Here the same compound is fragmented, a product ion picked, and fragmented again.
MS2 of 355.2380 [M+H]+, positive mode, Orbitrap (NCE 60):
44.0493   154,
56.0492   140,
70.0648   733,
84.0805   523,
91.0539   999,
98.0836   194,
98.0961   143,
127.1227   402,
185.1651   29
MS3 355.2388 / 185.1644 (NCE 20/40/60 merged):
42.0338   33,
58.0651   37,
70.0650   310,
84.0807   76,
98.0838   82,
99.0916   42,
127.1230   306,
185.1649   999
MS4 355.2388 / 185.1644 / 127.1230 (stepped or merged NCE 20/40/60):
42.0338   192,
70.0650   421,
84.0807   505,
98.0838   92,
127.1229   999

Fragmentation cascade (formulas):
C22H31N2O2+, minus C12H10O gives C10H21N2O+, minus C3H6O gives C7H15N2+
Q: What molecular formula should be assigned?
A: C22H30N2O2
Q: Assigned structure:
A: C(COc1ccccc1-c1ccccc1)CN1CCN(CCCO)CC1
